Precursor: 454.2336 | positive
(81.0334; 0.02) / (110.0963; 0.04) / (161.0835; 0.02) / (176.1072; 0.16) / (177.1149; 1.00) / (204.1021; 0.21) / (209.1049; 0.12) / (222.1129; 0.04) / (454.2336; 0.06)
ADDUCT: [M+H]+
CANDIDATE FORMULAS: C25H31N3O5 (-0.1 ppm), C16H36ClF3N5O2P (+3.5 ppm), C15H32FN9O4S (-4.1 ppm); 61 CHNOPSFCl formulas within 5 ppm
FORMULA: C25H31N3O5
RDBE: 12
GROUPS: alcohol, methoxy, benzene ring, pyridine
SMILES: CCc1cc(-c2noc(-c3cc(OC)nc(C4CCCC4)c3)n2)cc(C)c1OCC(O)CO
NAME: Cenerimod
INSTRUMENT: Orbitrap ID-X
COLLISION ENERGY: 45% (normalized)
